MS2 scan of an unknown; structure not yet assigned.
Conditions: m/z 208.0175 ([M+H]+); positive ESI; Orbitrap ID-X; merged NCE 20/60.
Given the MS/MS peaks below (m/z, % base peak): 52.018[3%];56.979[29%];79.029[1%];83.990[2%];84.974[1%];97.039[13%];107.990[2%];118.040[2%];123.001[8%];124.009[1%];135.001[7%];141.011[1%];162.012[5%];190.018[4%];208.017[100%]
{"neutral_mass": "207.0102", "precursor_ion": "C8H6N3O2S+", "fragments": "162.012 C7H4N3S+", "neutral_losses": "CH2O2 (formic acid (or H2O + CO)) to 162.012", "formula": "C8H5N3O2S", "rdbe": "8", "groups": "carboxylic acid; thiazole", "smiles": "O=C(O)c1csc(-c2cnccn2)n1"}
